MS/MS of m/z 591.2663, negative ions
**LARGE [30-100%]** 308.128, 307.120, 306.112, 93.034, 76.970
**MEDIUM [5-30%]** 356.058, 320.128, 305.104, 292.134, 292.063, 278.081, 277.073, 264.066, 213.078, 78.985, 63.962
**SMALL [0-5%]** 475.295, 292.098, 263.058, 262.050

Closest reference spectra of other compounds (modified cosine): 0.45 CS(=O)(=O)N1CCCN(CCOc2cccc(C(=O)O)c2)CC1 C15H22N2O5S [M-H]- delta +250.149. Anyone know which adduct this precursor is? [M+Cl]-. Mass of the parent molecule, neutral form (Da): 556.2971. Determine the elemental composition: C31H44N2O5S. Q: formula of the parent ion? C31H44ClN2O5S-. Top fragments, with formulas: 356.058 C18H14NO5S-, 292.134 C19H18NO2-, 63.962 O2S-. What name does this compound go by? Dronedarone. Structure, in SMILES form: c1(OCCCN(CCCC)CCCC)ccc(C(=O)c2c(CCCC)oc3ccc(NS(C)(=O)=O)cc23)cc1. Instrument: Orbitrap ID-X. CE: 60% (normalized).
